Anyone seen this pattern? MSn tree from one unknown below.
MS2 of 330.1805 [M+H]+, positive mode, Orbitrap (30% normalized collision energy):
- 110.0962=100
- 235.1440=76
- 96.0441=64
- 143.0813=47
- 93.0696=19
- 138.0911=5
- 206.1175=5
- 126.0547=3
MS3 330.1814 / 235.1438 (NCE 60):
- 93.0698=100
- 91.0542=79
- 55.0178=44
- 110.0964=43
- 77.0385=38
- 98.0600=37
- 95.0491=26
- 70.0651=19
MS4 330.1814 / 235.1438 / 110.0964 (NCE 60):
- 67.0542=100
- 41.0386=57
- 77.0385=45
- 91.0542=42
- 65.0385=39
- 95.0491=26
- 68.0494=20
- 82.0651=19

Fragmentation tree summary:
C18H24N3O3+, minus C5H5NO gives C13H19N2O2+, minus C6H7NO2 gives C7H12N+
Formula: C18H23N3O3
Smiles: O=C1CCC(C(=O)N2C3CCC2CC(Oc2ccccn2)C3)CN1
